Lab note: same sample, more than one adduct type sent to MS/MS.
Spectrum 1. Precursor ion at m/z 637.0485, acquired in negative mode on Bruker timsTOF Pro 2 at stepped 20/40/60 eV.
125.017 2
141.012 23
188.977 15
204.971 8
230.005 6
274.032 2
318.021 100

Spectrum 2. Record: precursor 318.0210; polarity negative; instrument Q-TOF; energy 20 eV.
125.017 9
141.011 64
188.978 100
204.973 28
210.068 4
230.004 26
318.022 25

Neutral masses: 319.0279 from 637.0485 as [2M-H]-, 319.0283 from 318.0210 as [M-H]-.
1. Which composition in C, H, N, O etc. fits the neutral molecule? C12H14ClNO5S
2. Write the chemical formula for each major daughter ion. from the [M-H]- precursor, 230.004 C9H9ClNO2S-; 188.978 C7H6ClO2S-; 125.017 C7H6Cl-
3. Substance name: 4-(5-chloro-2-methylbenzenesulfonyl)morpholine-3-carboxylic acid
4. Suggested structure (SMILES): Cc1ccc(Cl)cc1S(=O)(=O)N1CCOCC1C(=O)O
